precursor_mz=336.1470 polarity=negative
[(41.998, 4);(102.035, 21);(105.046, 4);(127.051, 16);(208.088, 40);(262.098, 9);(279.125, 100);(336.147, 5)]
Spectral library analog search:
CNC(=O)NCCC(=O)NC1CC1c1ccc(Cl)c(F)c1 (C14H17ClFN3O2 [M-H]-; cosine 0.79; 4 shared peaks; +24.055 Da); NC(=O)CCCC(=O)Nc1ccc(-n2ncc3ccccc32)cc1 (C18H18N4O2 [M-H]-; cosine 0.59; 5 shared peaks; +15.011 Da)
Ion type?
[M-H]-
Proposed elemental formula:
C18H19N5O2
Do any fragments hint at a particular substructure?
41.998 = cyanate
Substructures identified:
amide; urea; benzene ring; pyrazole
Deduced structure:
CNC(=O)NCCC(=O)Nc1ccc(-n2ncc3ccccc32)cc1
Instrument:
Orbitrap ID-X
Energy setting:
stepped or merged NCE 15/20/60
